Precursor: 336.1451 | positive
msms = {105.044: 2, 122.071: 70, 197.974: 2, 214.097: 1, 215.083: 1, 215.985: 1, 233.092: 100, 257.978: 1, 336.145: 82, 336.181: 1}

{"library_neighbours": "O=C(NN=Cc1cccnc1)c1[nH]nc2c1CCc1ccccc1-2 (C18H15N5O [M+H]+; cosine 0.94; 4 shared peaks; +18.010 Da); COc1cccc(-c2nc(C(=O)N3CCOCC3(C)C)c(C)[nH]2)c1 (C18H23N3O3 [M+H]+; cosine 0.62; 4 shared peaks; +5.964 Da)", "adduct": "[M+H]+", "neutral_mass": "335.1382", "candidate_formulas": "C14H22FNO7 (-0.6 ppm), C15H21ClF3N3 (+0.6 ppm), C18H17N5O2 (-1.2 ppm), C9H19FN9O2P (-1.5 ppm), C15H23F2NO3S (+3.4 ppm); 25 CHNOPSFCl formulas within 5 ppm", "formula": "C18H17N5O2", "groups": "amide, benzene ring, pyridine, pyrazole", "smiles": "CCOc1cccc(-c2cc(C(=O)NN=Cc3cccnc3)[nH]n2)c1", "instrument": "Orbitrap ID-X", "collision_energy": "20% (normalized)"}
